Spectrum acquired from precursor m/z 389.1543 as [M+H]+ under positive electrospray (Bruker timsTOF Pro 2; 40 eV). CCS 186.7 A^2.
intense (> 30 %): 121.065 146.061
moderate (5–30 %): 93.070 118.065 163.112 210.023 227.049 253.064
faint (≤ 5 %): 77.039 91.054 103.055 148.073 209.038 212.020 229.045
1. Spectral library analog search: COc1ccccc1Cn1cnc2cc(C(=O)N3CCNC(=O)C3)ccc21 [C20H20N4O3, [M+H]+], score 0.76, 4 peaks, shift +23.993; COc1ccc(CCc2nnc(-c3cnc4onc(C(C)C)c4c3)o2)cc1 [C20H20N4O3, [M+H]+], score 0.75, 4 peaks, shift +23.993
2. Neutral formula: C20H24N2O4S
3. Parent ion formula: C20H25N2O4S+
4. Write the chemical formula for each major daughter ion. 210.023 C9H8NO3S+; 146.061 C9H8NO+; 121.065 C8H9O+; 118.065 C8H8N+; 93.070 C7H9+
5. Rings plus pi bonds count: 10
6. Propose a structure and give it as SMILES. CC(C)Oc1ccc(C(C)NS(=O)(=O)c2ccc3c(c2)C(=O)NCC3)cc1
